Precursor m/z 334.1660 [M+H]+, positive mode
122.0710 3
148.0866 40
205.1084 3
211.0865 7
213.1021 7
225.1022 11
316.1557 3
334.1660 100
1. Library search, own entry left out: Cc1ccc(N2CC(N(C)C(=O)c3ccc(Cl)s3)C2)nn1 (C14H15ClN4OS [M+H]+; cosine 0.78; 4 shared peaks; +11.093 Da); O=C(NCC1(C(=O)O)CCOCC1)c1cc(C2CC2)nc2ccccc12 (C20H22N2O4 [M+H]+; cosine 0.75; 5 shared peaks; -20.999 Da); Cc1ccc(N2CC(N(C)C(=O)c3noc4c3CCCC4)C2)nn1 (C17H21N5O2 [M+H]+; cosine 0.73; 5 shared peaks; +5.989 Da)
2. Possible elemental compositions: C19H27NS2 (+0.7 ppm), C19H19N5O (-0.7 ppm), C11H23N7O3S (+1.2 ppm); 17 CHNOPSFCl formulas within 5 ppm
3. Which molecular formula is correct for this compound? C19H19N5O
4. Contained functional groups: amide; benzene ring; pyridine
5. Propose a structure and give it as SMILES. n1ccc2ccccc2c1C(=O)N(C)C1CN(c2ccc(C)nn2)C1
6. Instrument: Orbitrap ID-X
7. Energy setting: NCE 20
